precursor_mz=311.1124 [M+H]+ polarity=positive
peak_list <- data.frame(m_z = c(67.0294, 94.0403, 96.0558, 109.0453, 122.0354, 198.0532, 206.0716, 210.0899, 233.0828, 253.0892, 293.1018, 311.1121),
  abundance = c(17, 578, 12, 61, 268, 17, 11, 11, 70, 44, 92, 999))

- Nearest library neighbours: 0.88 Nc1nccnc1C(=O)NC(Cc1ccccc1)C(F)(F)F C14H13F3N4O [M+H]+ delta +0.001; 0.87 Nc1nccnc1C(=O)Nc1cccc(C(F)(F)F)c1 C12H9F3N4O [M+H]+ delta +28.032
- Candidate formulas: C14H13F3N4O (+3.2 ppm), C12H19FO8 (-4.1 ppm), C19H18O2S (+7.7 ppm), C10H20Cl2N6O (-7.9 ppm), C11H14N6O5 (+8.2 ppm); 46 CHNOPSFCl formulas within 10 ppm
- Molecular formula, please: C14H13F3N4O
- Composition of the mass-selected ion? C14H14F3N4O+
- Observed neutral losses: H2O (water) to 293.1018
- Resolved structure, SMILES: Nc1nccnc1C(=O)Nc1ccccc1CCC(F)(F)F
- Instrument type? Bruker timsTOF Pro 2
- Energy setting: 20/40/60 eV combined
- CCS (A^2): 170.3
